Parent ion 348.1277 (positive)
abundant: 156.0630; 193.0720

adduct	[M+H]+
neutral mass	347.1205
formula	C13H16F3N5O3
smiles	Cn1c(=O)c2[nH]c(CN3CCC(O)(C(F)(F)F)C3)nc2n(C)c1=O
instrument	Orbitrap ID-X
collision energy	NCE 20%
